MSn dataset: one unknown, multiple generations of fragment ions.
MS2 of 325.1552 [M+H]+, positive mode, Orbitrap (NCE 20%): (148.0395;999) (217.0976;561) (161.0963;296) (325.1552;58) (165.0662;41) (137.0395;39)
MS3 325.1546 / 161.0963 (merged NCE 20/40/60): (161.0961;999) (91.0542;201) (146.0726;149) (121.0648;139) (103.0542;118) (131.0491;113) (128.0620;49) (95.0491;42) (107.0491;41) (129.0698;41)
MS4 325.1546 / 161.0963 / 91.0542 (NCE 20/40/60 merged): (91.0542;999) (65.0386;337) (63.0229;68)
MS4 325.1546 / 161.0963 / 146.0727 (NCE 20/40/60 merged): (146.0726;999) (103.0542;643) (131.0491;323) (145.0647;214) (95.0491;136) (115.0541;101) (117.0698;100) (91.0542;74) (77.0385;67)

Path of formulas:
C19H21N2O3+, minus C8H8N2O2 gives C11H13O+, minus C4H6O gives C7H7+
C19H21N2O3+, minus C8H8N2O2 gives C11H13O+, minus CH3 gives C10H10O+
Formula	C19H20N2O3
Name	3-[2-(2-methoxyphenyl)pyrrolidine-1-carbonyl]benzamide
Smiles	COc1ccccc1C1CCCN1C(=O)c1cccc(C(N)=O)c1
